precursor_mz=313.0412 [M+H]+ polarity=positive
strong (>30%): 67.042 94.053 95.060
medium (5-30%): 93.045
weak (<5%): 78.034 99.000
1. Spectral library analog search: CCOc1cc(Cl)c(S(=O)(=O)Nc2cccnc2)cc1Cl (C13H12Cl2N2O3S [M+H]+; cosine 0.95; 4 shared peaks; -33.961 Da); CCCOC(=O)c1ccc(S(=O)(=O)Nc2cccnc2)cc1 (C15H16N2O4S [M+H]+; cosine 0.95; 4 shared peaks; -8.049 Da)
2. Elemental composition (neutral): C13H13ClN2O3S
3. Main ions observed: 95.060 C5H7N2+, 94.053 C5H6N2+, 93.045 C5H5N2+
4. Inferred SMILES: CCOc1ccc(Cl)cc1S(=O)(=O)Nc1cccnc1
5. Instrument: Bruker timsTOF Pro 2
6. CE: 60 eV
7. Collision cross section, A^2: 170.3
